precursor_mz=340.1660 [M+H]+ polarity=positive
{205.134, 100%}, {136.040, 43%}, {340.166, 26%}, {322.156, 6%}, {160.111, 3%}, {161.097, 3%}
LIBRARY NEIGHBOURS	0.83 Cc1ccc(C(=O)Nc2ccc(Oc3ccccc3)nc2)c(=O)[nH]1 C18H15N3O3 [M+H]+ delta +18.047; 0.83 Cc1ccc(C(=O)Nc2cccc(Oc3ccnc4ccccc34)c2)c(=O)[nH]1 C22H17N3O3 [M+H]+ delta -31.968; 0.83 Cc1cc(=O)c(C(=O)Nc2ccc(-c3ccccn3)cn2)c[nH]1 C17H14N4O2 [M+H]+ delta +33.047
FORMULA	C19H21N3O3
NEUTRAL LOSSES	H2O (water) to 322.156
SMILES	Cc1nc(O)ccc1C(=O)NC1CCCN(Cc2ccccc2)C1=O
INSTRUMENT	Bruker timsTOF Pro 2
COLLISION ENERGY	20 eV
CCS	185.8
